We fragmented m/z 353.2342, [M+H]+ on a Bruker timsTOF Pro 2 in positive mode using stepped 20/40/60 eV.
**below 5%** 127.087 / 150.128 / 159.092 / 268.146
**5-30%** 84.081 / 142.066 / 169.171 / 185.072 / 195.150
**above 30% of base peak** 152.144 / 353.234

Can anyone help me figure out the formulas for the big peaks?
195.150 C11H19N2O+, 185.072 C11H9N2O+, 169.171 C10H21N2+, 152.144 C10H18N+, 142.066 C10H8N+, 127.087 C6H11N2O+, 84.081 C5H10N+
Assignment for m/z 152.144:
C10H18N+
Determine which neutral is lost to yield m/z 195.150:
C10H10N2
Substructure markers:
84.081 = tetrahydropyridinium (piperidine type)
So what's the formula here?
C21H28N4O
Degree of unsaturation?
10
What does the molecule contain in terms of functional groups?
tertiary amine; urea; benzene ring; pyridine; piperidine
Structure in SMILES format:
O=C(NCc1ccc2ncccc2c1)NC1CCN(C2CCCC2)CC1
